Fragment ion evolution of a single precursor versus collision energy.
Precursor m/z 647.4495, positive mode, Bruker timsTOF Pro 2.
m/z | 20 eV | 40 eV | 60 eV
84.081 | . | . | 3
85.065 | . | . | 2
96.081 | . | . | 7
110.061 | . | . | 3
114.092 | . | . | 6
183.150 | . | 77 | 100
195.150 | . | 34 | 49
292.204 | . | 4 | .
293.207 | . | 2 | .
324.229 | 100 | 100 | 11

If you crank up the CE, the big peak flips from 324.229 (C17H30N3O3+) to 183.150 (C10H19N2O+).
adduct: [2M+H]+
formula: C17H29N3O3
name: 1'-(4-methoxypiperidine-4-carbonyl)-[1,3'-bipiperidin]-2-one
smiles: COC1(C(=O)N2CCCC(N3CCCCC3=O)C2)CCNCC1
